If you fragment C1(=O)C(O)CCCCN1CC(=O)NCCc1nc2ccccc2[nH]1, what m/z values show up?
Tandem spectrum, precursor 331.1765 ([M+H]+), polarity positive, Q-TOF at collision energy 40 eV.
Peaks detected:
strong (>30%): 114.092 [C6H12NO+] 142.087 [C7H12NO2+] 145.076 [C9H9N2+]
medium (5-30%): 85.066 [C5H9O+] 133.077 [C8H9N2+] 162.103 [C9H12N3+] 170.082 [C8H12NO3+]
weak (<5%): 70.066 [C4H8N+]
